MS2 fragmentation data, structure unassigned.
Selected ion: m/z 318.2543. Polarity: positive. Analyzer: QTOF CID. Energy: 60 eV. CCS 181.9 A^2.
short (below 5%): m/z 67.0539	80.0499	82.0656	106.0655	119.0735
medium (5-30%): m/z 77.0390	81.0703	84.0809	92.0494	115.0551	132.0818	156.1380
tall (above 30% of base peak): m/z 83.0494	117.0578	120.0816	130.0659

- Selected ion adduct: [M+H]+
- From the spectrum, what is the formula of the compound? C19H31N3O
- Functional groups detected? secondary amine, tertiary amine, pyridine, pyrrolidine
- Candidate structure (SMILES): CC(CC1CCOCC1)NCC1CCN(C)C1c1cccnc1
